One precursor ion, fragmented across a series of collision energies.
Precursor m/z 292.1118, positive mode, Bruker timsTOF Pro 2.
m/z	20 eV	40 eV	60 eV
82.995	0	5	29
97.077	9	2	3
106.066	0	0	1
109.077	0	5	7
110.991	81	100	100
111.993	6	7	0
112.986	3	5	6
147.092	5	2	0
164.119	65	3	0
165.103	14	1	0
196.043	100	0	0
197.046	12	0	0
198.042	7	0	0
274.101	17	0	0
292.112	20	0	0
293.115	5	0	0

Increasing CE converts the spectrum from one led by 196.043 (C9H10NO2S+) to one led by 110.991 (C5H3OS+).
ADDUCT	[M+H]+
FRAGMENTS	274.101 C14H16N3OS+; 196.043 C9H10NO2S+; 165.103 C9H13N2O+; 164.119 C9H14N3+; 110.991 C5H3OS+; 82.995 C4H3S+
FORMULA	C14H17N3O2S
SMILES	Cc1c(C2OCCC2NC(=O)c2ccsc2)cnn1C
